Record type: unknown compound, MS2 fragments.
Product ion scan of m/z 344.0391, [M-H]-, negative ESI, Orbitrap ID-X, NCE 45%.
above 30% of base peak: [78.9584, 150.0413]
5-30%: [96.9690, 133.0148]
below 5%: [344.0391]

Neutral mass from [M-H]-: 344.0391 + 1.0073 = 345.0464 Da.
Formula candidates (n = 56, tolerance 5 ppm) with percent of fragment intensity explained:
C7H16ClF3N3O5P -1.3 ppm, 100%
C10H20NO6PS2 -1.7 ppm, 100%
C10H15ClF2N3O4P +2.0 ppm, 89%
C8H14F2N5O4PS -2.4 ppm, 89%
C10H12N5O7P -3.1 ppm, 100%
Tied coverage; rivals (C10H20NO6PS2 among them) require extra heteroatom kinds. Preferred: C10H12N5O7P, -3.1 ppm, RDBE 8.
Can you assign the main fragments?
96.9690 H2O4P-, loss of C10H9N5O3; dihydrogen phosphate
78.9584 O3P-, loss of C10H11N5O4; metaphosphate
Output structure NC1=NC(=O)C2N=CN(C3OC4COP(=O)(O)OC4C3O)C2=N1, formula C10H12N5O7P.
